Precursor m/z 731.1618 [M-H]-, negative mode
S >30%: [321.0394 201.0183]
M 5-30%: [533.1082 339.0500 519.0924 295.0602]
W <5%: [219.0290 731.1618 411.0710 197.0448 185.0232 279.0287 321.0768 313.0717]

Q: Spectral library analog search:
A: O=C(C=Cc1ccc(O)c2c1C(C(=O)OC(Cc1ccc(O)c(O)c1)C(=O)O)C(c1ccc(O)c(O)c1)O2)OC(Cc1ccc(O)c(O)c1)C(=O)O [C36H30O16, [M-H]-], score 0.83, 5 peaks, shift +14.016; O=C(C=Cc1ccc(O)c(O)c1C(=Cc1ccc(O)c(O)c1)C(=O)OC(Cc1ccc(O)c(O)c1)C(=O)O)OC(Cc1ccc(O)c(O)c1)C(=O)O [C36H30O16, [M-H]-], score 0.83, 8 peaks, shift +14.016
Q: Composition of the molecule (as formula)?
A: C37H32O16
Q: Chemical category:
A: Phenylpropanoids and polyketides > 2-arylbenzofuran flavonoids
Q: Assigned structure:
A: COC(=O)C(Cc1ccc(O)c(O)c1)OC(=O)C=Cc1ccc(O)c2c1C(C(=O)OC(Cc1ccc(O)c(O)c1)C(=O)O)C(c1ccc(O)c(O)c1)O2
Q: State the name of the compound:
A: 9'-Methyl lithospermate B
Q: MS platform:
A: Orbitrap ID-X
Q: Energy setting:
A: NCE 20
